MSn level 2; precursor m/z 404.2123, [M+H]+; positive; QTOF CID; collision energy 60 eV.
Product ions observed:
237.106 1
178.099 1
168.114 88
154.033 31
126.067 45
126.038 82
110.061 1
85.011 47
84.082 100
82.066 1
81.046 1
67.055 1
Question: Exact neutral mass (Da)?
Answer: 403.2042
Question: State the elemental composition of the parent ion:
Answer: C20H30N5O2S+
Question: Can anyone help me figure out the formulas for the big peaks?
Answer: 168.114 C8H14N3O+, 154.033 C7H8NOS+, 126.067 C5H8N3O+, 126.038 C6H8NS+, 84.082 C5H10N+
Question: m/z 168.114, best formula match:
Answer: C8H14N3O+
Question: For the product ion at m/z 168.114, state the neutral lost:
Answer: C12H16N2OS
Question: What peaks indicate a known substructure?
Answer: 84.082 = tetrahydropyridinium (piperidine type)
Question: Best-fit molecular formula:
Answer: C20H29N5O2S
Question: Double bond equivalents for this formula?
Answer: 9
Question: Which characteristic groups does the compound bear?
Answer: amide; piperidine; thiazole
Question: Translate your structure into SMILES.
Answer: Cc1nc(CC(=O)N2CCCC(n3ncc(N(C)C(C)C)cc3=O)C2)c(C)s1
